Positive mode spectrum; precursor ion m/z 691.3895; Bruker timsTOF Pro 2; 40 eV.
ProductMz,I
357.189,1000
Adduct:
[2M+Na]+
State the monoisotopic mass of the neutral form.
334.2005
What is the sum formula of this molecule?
C17H26N4O3
Parent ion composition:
C34H52N8NaO6+
Fragmentation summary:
357.189 C17H26N4NaO3+
